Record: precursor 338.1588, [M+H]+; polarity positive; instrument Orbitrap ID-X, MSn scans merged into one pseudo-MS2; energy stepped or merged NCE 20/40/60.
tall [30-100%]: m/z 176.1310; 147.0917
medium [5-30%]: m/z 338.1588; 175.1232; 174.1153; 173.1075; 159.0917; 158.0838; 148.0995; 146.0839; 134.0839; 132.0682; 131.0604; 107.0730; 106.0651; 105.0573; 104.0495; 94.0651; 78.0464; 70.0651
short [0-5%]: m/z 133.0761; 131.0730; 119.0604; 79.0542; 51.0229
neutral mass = 337.1514
formula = C16H18F3N5
groups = pyridine, pyrrolidine, pyrimidine, trifluoromethyl
smiles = Cc1cc(CNc2nccc(C(F)(F)F)n2)cc(N2CCCC2)n1
